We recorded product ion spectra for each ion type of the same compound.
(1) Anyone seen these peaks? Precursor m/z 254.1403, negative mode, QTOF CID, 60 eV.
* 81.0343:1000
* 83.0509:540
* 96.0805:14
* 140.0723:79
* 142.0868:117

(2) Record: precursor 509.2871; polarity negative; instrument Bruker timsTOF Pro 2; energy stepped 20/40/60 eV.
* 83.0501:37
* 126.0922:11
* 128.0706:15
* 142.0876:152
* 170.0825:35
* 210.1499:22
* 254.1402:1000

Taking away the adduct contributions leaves 255.1476 from 254.1403 as [M-H]-; 255.1472 from 509.2871 as [2M-H]-.
Give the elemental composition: C13H21NO4. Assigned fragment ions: from the [M-H]- precursor, 142.0868 C7H12NO2-; 140.0723 C7H10NO2-; 83.0509 C5H7O-; 81.0343 C5H5O-. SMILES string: O=C(O)CC1CCN(C(=O)C2(O)CCCC2)CC1. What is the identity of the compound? 2-[1-(1-hydroxycyclopentanecarbonyl)piperidin-4-yl]acetic acid.
